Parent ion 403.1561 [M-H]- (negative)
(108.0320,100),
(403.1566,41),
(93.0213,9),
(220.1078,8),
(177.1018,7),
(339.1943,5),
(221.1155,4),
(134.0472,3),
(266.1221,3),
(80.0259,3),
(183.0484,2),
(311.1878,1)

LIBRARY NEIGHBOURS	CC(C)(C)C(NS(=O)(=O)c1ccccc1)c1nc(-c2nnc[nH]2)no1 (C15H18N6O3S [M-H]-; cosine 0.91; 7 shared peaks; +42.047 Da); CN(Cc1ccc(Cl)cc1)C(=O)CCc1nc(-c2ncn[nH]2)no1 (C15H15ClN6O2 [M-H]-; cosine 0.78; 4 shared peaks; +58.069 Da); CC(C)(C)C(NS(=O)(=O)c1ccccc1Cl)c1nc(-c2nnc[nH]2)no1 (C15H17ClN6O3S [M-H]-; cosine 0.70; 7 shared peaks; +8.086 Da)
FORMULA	C18H24N6O3S
FRAGMENTS	266.1221 C14H20NO2S-; 221.1155 C9H13N6O-; 134.0472 C5H4N5-; 108.0320 C3H2N5-
SMILES	CC(C)CC(NS(=O)(=O)c1ccc(C(C)C)cc1)c1nc(-c2nnc[nH]2)no1
NAME	N-{3-methyl-1-[3-(4H-1,2,4-triazol-3-yl)-1,2,4-oxadiazol-5-yl]butyl}-4-(propan-2-yl)benzene-1-sulfonamide
INSTRUMENT	Bruker timsTOF Pro 2
COLLISION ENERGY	stepped 20/40/60 eV
CCS	192.6
